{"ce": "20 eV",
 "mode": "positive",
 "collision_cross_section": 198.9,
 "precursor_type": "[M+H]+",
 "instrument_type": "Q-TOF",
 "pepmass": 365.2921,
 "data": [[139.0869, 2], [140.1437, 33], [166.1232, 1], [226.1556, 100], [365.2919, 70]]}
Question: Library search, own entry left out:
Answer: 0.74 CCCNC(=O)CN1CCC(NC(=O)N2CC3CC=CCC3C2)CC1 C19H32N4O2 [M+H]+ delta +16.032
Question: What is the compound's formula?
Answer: C20H36N4O2
Question: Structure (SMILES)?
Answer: N(C(=O)N1CC(C)(C)C2CCCC21)C1CCN(CC(=O)NCCC)CC1
